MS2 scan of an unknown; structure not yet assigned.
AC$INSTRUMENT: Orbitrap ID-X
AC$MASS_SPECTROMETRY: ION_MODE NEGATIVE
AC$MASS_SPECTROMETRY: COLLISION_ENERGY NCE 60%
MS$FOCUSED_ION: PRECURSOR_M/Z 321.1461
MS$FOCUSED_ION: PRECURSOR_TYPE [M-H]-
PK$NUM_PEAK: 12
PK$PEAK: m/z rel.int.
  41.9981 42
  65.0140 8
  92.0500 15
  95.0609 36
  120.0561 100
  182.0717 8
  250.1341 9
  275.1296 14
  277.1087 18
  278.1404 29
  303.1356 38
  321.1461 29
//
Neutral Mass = 322.1542
Precursor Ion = C17H17N6O-
Neutral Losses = H2O (water) to 303.1356, CHNO (isocyanic acid) to 278.1404
Diagnostic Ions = 41.9981 = cyanate
Formula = C17H18N6O
Groups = amide, aniline nitrogen, benzene ring, pyrazole, pyrimidine
Smiles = Cc1cc(Nc2ccc(C(N)=O)cc2)nc(-n2nc(C)cc2C)n1
